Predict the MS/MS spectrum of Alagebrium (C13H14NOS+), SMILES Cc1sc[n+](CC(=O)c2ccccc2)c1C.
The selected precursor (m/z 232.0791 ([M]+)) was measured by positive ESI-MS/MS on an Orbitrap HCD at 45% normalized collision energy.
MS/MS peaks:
strong (>30%): 91.0539 [C7H7+]
medium (5-30%): 232.0794 [C13H14NOS+] 127.0447 [C6H9NS+] 119.0489 [C8H7O+] 105.0331 [C7H5O+]
weak (<5%): 114.0369 [C5H8NS+] 68.0491
